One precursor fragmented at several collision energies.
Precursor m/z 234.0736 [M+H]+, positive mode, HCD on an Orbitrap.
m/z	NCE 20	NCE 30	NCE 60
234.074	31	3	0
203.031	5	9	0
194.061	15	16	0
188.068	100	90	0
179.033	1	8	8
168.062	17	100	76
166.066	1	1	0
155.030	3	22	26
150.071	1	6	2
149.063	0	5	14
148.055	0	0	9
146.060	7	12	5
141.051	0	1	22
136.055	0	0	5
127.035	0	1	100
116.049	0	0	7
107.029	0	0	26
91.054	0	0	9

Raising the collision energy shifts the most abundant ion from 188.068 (C9H9F3N+) to 127.035 (C7H5F2+).
1. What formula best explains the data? C10H10F3NO2
2. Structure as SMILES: CNC(C(=O)O)c1ccccc1C(F)(F)F
